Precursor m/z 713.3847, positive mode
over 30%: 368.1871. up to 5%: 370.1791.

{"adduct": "[2M+Na]+", "neutral_mass": "345.1974", "formula": "C17H31NO4S", "fragments": "368.1871 C17H31NNaO4S+", "instrument": "Bruker timsTOF Pro 2", "collision_energy": "40 eV", "ccs": "273.8"}
